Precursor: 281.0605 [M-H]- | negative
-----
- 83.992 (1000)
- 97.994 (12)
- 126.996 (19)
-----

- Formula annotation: C12H14N2O4S
- What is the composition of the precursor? C12H13N2O4S-
- Annotate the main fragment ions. 83.992 C3H2NS-
- Report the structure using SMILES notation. O=C(c1cscn1)N1CC2COCCC2(C(=O)O)C1
- Instrument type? Bruker timsTOF Pro 2
- Collision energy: 60 eV
- CCS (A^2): 166.2
